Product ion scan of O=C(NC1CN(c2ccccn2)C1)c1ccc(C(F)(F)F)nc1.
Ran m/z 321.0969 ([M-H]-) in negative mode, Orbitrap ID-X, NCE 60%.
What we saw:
High [above 30% of base peak]:
146.021
Mid [5-30%]:
129.015,68.995 [CF3-],190.011
Low [below 5%]:
76.019 [C5H2N-],41.998 [CNO-]
